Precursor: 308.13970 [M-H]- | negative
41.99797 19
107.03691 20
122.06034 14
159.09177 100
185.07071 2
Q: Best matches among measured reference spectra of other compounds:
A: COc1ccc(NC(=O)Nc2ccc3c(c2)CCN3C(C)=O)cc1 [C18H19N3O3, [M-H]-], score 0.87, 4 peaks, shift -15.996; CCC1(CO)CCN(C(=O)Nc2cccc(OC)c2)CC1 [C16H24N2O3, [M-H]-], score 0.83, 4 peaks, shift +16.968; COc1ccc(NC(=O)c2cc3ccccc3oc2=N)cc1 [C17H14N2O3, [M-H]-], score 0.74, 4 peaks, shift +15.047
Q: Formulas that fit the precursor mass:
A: C15H23ClF3N (-0.4 ppm), C13H19F4N3O (+1.8 ppm), C18H19N3O2 (-2.4 ppm), C9H21FN7O2P (-2.8 ppm), C11H19N9S (-4.6 ppm); 13 CHNOPSFCl formulas within 5 ppm
Q: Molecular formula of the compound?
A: C18H19N3O2
Q: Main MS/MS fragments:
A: 159.09177 C10H11N2-; 122.06034 C7H8NO-; 107.03691 C6H5NO-; 41.99797 CNO-
Q: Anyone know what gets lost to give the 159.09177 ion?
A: C8H7NO2
Q: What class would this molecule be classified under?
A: Benzenoids / Benzene and substituted derivatives
Q: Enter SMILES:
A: COc1ccccc1NC(=O)NCCc1c[nH]c2ccccc12
Q: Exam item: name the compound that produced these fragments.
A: 1-[2-(1H-indol-3-yl)ethyl]-3-(2-methoxyphenyl)urea
Q: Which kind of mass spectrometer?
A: Orbitrap ID-X
Q: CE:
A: NCE 30
